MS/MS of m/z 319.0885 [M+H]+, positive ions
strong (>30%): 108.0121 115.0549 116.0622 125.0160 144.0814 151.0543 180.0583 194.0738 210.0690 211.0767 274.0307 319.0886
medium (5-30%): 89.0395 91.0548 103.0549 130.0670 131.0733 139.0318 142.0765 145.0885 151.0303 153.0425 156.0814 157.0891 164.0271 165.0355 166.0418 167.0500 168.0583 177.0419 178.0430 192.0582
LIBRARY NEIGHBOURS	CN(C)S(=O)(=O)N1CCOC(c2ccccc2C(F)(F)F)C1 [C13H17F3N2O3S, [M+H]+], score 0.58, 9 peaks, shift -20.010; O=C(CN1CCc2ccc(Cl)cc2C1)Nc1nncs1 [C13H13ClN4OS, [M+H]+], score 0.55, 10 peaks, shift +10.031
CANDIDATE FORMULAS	C13H19ClN2O3S (+2.3 ppm), C19H11FN2O2 (+2.4 ppm), C13H19ClF4S (-6.3 ppm), C16H12F6 (-9.7 ppm); 77 CHNOPSFCl formulas within 10 ppm
FORMULA	C13H19ClN2O3S
FRAGMENTS	194.0738 C11H13ClN+, 125.0160 C7H6Cl+, 108.0121 C2H6NO2S+
DIAGNOSTIC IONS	125.0160 = chlorobenzyl
RDBE	5
GROUPS	sulfonamide; benzene ring; morpholine; aryl chloride
SMILES	CC1C(c2cccc(Cl)c2)OCCN1S(=O)(=O)N(C)C
INSTRUMENT	Bruker timsTOF Pro 2
COLLISION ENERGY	stepped 20/40/60 eV
CCS	159.8
